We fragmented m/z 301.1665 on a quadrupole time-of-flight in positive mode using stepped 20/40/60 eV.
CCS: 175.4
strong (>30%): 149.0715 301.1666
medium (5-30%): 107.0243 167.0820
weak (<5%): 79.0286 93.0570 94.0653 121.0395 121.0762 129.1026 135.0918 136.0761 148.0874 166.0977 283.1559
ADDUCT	[M+H]+
FORMULA	C16H20N4O2
SMILES	C(O)C(Cc1cccnc1)NC(=O)c1cn2c(n1)CCCC2
NAME	N-[1-hydroxy-3-(pyridin-3-yl)propan-2-yl]-5H,6H,7H,8H-imidazo[1,2-a]pyridine-2-carboxamide
